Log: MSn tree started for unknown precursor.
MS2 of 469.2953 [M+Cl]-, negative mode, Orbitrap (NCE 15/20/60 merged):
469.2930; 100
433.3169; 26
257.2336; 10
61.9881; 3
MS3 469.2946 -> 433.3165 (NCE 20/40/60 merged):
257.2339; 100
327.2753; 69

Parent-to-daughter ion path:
C24H42ClN4O3- -(ClH)-> C24H41N4O3-
FORMULA	C24H42N4O3
SMILES	C(N)CCCNCCCCCCCNC(=O)C(Cc1ccc(O)cc1)NC(=O)CCC
NAME	Philanthotoxin-74
